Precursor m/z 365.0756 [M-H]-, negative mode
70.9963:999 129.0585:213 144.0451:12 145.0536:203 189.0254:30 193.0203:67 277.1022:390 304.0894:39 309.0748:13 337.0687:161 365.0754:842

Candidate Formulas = C15H18N4O3S2 (+2.3 ppm), C12H23Cl2F2N2O2P (-3.7 ppm), C11H18ClF3N2O6 (+6.4 ppm), C15H15FN4O4S (+8.4 ppm), C18H12ClFN6 (+8.9 ppm); 153 CHNOPSFCl formulas within 10 ppm
Formula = C15H18N4O3S2
Smiles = Cc1nnsc1C(=O)Nc1ccc(S(=O)(=O)N2CCCCC2)cc1
Instrument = Bruker timsTOF Pro 2
Collision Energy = 20/40/60 eV combined
Ccs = 188.4
